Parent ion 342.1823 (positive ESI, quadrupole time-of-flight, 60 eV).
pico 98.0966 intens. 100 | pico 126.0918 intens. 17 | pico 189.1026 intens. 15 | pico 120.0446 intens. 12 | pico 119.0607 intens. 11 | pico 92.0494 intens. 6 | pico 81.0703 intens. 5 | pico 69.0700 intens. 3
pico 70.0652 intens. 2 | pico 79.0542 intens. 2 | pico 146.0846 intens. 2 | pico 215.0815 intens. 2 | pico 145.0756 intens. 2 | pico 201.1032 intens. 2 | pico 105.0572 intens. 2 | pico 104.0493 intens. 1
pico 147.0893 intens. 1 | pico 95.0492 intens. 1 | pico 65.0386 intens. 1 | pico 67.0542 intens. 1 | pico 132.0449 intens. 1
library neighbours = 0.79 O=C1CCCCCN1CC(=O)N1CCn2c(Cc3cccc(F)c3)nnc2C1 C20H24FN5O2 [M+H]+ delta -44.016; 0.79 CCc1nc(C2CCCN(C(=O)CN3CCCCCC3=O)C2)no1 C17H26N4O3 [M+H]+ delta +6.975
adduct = [M+H]+
formula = C19H23N3O3
fragments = 189.1026 C11H13N2O+, 126.0918 C7H12NO+, 98.0966 C6H12N+
rdbe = 10
smiles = C1(=O)CCCCCN1CC(=O)Nc1ccc(-c2nc(C)c(C)o2)cc1
name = N-[4-(4,5-dimethyl-1,3-oxazol-2-yl)phenyl]-2-(2-oxoazepan-1-yl)acetamide
